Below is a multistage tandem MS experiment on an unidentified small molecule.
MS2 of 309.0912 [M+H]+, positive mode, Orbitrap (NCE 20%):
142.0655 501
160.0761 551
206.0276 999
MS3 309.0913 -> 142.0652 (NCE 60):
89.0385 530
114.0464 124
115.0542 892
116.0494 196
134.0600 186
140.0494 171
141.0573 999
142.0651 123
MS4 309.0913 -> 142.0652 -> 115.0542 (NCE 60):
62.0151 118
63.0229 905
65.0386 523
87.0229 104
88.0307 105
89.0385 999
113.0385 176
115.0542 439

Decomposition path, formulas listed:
C14H17N2O4S+ -(C4H9NO4S)-> C10H8N+ -(CHN)-> C9H7+
Q: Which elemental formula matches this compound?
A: C14H16N2O4S
Q: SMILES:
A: CC(C(=O)O)N(C)S(=O)(=O)Cc1cccc2cccnc12
